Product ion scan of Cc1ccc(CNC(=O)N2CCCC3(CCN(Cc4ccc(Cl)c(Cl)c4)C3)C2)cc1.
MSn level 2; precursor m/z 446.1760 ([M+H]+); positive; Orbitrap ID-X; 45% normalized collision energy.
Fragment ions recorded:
S, above 30% of base peak	158.9766 105.0700
M, 5-30%	325.0877
W, below 5%	266.0507 138.0917 110.0967
